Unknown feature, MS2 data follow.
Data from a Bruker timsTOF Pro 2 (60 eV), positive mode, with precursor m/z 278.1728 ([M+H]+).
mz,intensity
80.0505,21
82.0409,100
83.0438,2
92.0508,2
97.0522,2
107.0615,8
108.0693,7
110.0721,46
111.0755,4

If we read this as [M+H]+, the neutral should be 278.1728 - 1.0073 = 277.1655 Da.
Entry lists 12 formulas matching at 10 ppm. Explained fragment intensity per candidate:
C12H19N7O +1.5 ppm, 97%
C9H20FN7O2 -2.6 ppm, 97%
C10H24N5O2P -4.5 ppm, 95%
Equal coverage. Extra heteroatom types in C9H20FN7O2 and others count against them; C12H19N7O stands (+1.5 ppm, RDBE 7).
Top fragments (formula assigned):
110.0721 C5H8N3+, loss of C7H12N4O
108.0693 C6H8N2+, loss of C6H12N5O
107.0615 C6H7N2+, loss of C6H13N5O
82.0409 C3H4N3+, loss of C9H16N4O
80.0505 C5H6N+, loss of C7H14N6O
Structural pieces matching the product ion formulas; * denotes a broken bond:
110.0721 *Cc1cnn(CC)n1
The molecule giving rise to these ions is CCn1ncc(CN2CC(OC)C(c3c[nH]nn3)C2)n1 (C12H19N7O).
